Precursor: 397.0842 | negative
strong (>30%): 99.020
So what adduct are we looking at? [M-H]-
Anyone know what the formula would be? C17H20Cl2N4O3
Compound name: 4-(2,6-dichlorophenyl)-N-[2-(2,5-dioxoimidazolidin-1-yl)ethyl]piperidine-1-carboxamide
Which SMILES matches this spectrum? C(=O)(NCCN1C(=O)CNC1=O)N1CCC(c2c(Cl)cccc2Cl)CC1
Instrument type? Bruker timsTOF Pro 2
Energy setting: 60 eV
CCS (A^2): 194.3
